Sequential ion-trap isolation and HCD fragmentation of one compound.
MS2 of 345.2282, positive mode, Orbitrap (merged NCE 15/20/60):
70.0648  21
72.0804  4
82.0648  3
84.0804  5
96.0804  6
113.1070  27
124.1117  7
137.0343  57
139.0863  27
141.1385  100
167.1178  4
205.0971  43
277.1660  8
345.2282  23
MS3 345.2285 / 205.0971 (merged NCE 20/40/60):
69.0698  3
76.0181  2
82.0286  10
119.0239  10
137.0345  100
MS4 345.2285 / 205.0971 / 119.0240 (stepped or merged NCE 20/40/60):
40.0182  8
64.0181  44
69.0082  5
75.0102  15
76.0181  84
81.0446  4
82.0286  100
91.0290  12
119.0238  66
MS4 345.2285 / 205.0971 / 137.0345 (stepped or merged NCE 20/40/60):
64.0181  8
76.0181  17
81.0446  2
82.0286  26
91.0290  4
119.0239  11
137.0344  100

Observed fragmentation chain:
C19H29N4O2+, minus C8H16N2 gives C11H13N2O2+, minus C5H10O gives C6H3N2O+
C19H29N4O2+, minus C8H16N2 gives C11H13N2O2+, minus C5H8 gives C6H5N2O2+
Q: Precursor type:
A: [M+H]+
Q: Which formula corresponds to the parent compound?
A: C19H28N4O2
Q: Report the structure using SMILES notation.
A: O=C(Nc1ccc(OC2CCCC2)nc1)N1CCC(N2CCCC2)C1
